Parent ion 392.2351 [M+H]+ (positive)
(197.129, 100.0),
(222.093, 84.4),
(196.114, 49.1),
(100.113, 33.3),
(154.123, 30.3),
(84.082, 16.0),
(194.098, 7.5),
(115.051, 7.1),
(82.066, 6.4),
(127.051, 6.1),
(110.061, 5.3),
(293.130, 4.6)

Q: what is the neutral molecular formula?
C21H30FN3O3
Loss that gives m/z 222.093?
C9H18N2O
Any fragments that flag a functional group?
84.082 = tetrahydropyridinium (piperidine type)
Can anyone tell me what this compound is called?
2-[(4-fluorophenoxy)methyl]-N-[3-(2-methylpiperidin-1-yl)-3-oxopropyl]pyrrolidine-1-carboxamide
Assigned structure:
CC1CCCCN1C(=O)CCNC(=O)N1CCCC1COc1ccc(F)cc1
MS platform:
Bruker timsTOF Pro 2
CE:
40 eV
Collision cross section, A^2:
196.1
